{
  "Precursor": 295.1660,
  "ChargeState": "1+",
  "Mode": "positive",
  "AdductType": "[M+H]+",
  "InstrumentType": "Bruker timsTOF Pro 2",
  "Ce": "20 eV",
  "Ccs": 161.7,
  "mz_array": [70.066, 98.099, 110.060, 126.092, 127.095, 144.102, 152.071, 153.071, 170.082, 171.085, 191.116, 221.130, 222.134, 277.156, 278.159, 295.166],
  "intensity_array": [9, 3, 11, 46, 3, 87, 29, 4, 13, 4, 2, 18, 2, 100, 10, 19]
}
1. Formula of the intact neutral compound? C15H22N2O4
2. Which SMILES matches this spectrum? Cc1noc(C)c1CCC(=O)N(CC(C)C(=O)O)C1CC1
